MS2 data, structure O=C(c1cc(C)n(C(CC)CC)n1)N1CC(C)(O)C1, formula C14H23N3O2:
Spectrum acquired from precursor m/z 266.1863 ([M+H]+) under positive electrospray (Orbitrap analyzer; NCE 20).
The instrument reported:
```text
266.1864/1.00
197.1283/0.52
196.1076/0.23
179.1177/0.16
182.1536/0.14
```
